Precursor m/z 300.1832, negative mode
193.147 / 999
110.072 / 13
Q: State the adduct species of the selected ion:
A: [M-H]-
Q: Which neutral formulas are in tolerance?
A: C8H25ClFN9 (-0.2 ppm), C16H23N5O (+0.7 ppm), C11H23F4N5 (+5.0 ppm), C16H28FNOS (+9.7 ppm); 10 CHNOPSFCl formulas within 10 ppm
Q: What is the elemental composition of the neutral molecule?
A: C16H23N5O
Q: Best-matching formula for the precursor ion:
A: C16H22N5O-
Q: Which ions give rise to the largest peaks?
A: 193.147 C10H17N4-
Q: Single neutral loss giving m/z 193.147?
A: C6H5NO
Q: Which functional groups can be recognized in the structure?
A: amide; piperidine
Q: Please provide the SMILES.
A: Cc1[nH]ccc1C(=O)N1CCCCC1c1n[nH]c(C(C)C)n1
Q: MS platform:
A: Bruker timsTOF Pro 2
Q: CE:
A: 40 eV
Q: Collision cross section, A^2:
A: 177.2
